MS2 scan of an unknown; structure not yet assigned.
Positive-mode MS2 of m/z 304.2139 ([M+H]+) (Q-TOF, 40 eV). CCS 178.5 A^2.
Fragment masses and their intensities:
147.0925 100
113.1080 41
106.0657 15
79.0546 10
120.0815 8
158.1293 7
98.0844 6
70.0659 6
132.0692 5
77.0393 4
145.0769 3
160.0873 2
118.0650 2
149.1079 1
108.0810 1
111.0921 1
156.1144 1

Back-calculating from [M+H]+, 304.2139 - 1.0073 yields a neutral mass of 303.2066 Da.
Formula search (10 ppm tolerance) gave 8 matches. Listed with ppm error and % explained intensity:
C13H26FN5O2 -1.4 ppm, 34%
C16H25N5O +2.4 ppm, 98%
C14H30N3O2P -3.1 ppm, 38%
C13H29N5OS -8.8 ppm, 34%
The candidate C16H25N5O wins on explained fragment intensity; error +2.4 ppm, RDBE 7.
Going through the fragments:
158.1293 C7H16N3O+, loss of C9H10N2
147.0925 C9H11N2+, loss of C7H15N3O
120.0815 C8H10N+, loss of C8H16N4O
113.1080 C6H13N2+, loss of C10H13N3O
106.0657 C7H8N+, loss of C9H18N4O
What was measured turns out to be Cc1ncc2c(n1)CCCC2NC(=O)CN1CCN(C)CC1, i.e. C16H25N5O.
